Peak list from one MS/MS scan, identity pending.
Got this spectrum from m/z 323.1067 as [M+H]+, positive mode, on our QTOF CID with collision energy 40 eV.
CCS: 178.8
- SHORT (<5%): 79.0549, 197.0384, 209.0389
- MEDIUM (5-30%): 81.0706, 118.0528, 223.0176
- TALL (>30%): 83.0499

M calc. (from [M+H]+): 323.1067 - 1.0073 = 322.0994 Da
10 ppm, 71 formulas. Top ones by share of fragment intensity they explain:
C13H12F2N6O2 +1.4 ppm, 100%
C15H18N2O4S +2.2 ppm, 100%
C13H23O5PS -3.0 ppm, 100%
C14H23ClO4S -3.5 ppm, 100%
In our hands C15H18N2O4S and C13H12F2N6O2 covered the product ions equally; we went with C15H18N2O4S (+2.2 ppm, RDBE 8).
Interpretation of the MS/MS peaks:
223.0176 C9H7N2O3S+, loss of C6H12O
197.0384 C8H9N2O2S+, loss of C7H10O2
118.0528 C7H6N2+, loss of C8H13O4S
83.0499 C5H7O+, loss of C10H12N2O3S
81.0706 C6H9+, loss of C9H10N2O4S
79.0549 C6H7+, loss of C9H12N2O4S
Portions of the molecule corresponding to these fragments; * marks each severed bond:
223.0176 *c1nc(-c2ccc(S(C)(=O)=O)cc2)no1
83.0499 *C1CCOCC1
79.0549 *c1ccc(*)cc1
These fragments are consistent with 3-(4-methanesulfonylphenyl)-5-[(oxan-4-yl)methyl]-1,2,4-oxadiazole, C15H18N2O4S (CS(=O)(=O)c1ccc(-c2noc(CC3CCOCC3)n2)cc1).
